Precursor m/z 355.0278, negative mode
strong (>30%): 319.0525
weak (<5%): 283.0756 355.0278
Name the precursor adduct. [M+Cl]-. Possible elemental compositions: C8H15F3N4O2S2 (-1.4 ppm), C14H13F4O2P (-1.7 ppm), C16H11F3N2S (-3.5 ppm), C11H17N2O5PS (-3.7 ppm), C12H17ClN2O4S (-4.2 ppm); 46 CHNOPSFCl formulas within 5 ppm. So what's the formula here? C12H17ClN2O4S. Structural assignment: CCC1CCCN(C(=O)c2cc(S(N)(=O)=O)oc2Cl)C1. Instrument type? Orbitrap ID-X. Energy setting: NCE 15.
